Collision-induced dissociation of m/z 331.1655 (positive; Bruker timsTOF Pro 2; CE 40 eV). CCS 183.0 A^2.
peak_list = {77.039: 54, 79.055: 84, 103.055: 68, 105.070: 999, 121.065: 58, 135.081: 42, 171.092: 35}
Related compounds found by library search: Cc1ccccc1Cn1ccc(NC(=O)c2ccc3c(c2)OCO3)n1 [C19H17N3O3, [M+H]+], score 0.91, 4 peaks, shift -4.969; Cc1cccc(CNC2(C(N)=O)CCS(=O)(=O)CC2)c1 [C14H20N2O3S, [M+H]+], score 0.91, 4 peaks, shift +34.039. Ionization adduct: [M+H]+. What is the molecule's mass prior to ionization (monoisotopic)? 330.1580. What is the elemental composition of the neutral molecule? C18H22N2O4. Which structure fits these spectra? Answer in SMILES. COCc1cccc(Cn2cc(C3OCCCC3C(=O)O)cn2)c1.
